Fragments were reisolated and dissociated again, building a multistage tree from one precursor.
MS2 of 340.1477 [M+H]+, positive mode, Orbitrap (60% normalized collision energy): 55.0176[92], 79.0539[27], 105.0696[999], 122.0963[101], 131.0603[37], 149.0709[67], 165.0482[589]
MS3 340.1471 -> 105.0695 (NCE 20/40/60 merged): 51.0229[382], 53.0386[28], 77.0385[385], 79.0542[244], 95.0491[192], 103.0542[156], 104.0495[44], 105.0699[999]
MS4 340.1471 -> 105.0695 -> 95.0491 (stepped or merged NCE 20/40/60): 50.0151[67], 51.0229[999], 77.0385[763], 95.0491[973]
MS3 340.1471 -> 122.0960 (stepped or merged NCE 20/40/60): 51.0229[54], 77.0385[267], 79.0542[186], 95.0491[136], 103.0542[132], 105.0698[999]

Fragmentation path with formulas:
C19H22N3OS+ -(C11H13N3OS)-> C8H9+
C19H22N3OS+ -(C11H10N2OS)-> C8H12N+
{"formula": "C19H21N3OS", "smiles": "c1(CCNC(=O)CCSc2nc(C)cc(C)c2C#N)ccccc1"}
